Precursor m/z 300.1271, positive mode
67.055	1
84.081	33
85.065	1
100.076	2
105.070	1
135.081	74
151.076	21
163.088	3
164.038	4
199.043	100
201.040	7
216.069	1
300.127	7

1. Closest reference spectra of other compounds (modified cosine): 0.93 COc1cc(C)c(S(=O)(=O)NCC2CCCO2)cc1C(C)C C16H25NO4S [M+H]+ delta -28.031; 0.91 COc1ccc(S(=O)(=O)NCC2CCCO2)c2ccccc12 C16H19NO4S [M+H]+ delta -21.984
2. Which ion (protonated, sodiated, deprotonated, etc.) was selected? [M+H]+
3. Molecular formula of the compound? C14H21NO4S
4. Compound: 4-methoxy-2,5-dimethyl-N-[(oxolan-2-yl)methyl]benzene-1-sulfonamide
5. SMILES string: COc1cc(C)c(S(=O)(=O)NCC2CCCO2)cc1C
6. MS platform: Bruker timsTOF Pro 2
7. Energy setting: 20 eV
8. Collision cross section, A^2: 168.0
